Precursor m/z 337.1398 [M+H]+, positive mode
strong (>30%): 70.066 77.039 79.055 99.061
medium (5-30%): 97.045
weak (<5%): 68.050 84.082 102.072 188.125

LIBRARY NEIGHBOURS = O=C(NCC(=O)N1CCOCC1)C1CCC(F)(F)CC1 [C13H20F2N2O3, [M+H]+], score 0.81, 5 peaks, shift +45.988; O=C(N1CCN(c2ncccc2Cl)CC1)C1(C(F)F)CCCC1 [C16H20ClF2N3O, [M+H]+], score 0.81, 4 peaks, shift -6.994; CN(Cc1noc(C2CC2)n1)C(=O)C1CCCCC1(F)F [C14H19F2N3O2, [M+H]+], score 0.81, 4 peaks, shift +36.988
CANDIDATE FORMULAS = C14H22F2N2O3S (+1.8 ppm), C10H21N6O5P (+4.2 ppm), C11H20F4N2O5 (+5.0 ppm), C12H21F5N2OS (+9.1 ppm); 64 CHNOPSFCl formulas within 10 ppm
FORMULA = C14H22F2N2O3S
FRAGMENTS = 99.061 C6H8F+, 97.045 C6H6F+, 70.066 C4H8N+
RDBE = 4
SMILES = O=C(NC1CC1)C1CCCN1S(=O)(=O)CC1CCCC1(F)F
NAME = N-cyclopropyl-1-[(2,2-difluorocyclopentyl)methanesulfonyl]pyrrolidine-2-carboxamide
INSTRUMENT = Bruker timsTOF Pro 2
COLLISION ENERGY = 60 eV
CCS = 170.9
